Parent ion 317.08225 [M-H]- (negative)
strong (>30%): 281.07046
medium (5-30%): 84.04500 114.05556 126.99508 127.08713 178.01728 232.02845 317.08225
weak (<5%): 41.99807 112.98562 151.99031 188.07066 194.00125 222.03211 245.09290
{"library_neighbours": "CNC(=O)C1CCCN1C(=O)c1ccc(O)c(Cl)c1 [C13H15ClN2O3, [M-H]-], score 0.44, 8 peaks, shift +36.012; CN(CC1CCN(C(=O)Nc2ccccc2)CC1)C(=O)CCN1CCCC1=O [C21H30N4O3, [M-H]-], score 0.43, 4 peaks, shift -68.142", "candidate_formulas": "C12H16ClFN4O3 (+0.1 ppm), C10H23O7PS (-2.2 ppm), C15H15ClN4O2 (+3.7 ppm); 34 CHNOPSFCl formulas within 5 ppm", "formula": "C15H15ClN4O2", "smiles": "O=C(CCN1CCCC1=O)Nc1ccc2cc(Cl)cnc2n1", "instrument": "Orbitrap ID-X", "collision_energy": "merged NCE 20/30/60"}
